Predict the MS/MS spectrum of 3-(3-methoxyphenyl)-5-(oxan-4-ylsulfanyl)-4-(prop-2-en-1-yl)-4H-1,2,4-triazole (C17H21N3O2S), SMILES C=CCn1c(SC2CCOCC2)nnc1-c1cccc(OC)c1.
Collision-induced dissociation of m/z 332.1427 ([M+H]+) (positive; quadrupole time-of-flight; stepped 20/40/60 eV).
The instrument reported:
119.037 2
133.053 16
134.061 35
149.072 3
161.072 13
177.036 3
206.039 6
207.047 36
218.039 2
220.055 2
233.063 2
248.086 95
260.086 16
302.133 2
332.144 100
